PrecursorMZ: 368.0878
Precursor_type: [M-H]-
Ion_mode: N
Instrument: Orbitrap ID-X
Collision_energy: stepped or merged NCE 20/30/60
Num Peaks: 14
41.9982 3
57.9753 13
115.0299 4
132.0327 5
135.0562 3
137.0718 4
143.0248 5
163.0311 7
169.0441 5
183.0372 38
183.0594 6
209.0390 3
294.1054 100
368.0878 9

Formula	C16H17F2N3O3S
Smiles	CCCc1cc(=O)[nH]c(SCC(=O)Nc2ccc(OC(F)F)cc2)n1
Name	MMP-9-IN-1
